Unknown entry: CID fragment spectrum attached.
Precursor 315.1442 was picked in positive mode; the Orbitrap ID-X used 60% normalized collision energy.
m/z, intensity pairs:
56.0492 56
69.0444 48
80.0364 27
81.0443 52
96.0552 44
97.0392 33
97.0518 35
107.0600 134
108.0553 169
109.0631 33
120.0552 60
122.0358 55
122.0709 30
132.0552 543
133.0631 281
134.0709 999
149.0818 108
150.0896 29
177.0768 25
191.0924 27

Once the [M+H]+ adduct is accounted for, M = 315.1442 - 1.0073 = 314.1369 Da.
Even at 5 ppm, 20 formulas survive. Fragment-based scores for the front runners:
C10H19N8O2P +0.2 ppm, 100%
C11H19ClN8O -0.4 ppm, 98%
C9H15FN10O2 +1.8 ppm, 100%
C16H18N4O3 -3.1 ppm, 100%
Tie-break: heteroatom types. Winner C16H18N4O3 (-3.1 ppm, RDBE 10); runner-up C10H19N8O2P needs more element kinds.
Key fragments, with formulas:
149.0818 C7H9N4+, loss of C9H10O3
134.0709 C7H8N3+, loss of C9H11NO3
133.0631 C7H7N3+, loss of C9H12NO3
132.0552 C7H6N3+, loss of C9H13NO3
120.0552 C6H6N3+, loss of C10H13NO3
108.0553 C5H6N3+, loss of C11H13NO3
107.0600 C6H7N2+, loss of C10H12N2O3
Q: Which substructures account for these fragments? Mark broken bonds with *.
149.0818 *NC1CN(c2cnccn2)C1
134.0709 *C1CN(c2cnccn2)C1
133.0631 *C1CN(c2cnccn2)C1
132.0552 *C1CN(c2cnccn2)C1
Solution: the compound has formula C16H18N4O3 and SMILES COc1ccccc1OCC(=O)NC1CN(c2cnccn2)C1.
